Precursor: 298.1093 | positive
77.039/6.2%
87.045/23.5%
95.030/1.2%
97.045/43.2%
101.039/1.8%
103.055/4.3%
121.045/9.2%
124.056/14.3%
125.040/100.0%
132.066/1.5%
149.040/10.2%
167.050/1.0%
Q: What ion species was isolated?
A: [M+H]+
Q: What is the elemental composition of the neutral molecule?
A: C14H16FNO5
Q: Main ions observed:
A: 124.056 C7H7FN+; 97.045 C6H6F+; 87.045 C4H7O2+
Q: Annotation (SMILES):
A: OC(=O)CC(NC(=O)C1COCCO1)c1ccc(F)cc1
Q: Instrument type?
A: Bruker timsTOF Pro 2
Q: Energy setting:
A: 40 eV
Q: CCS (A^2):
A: 166.3
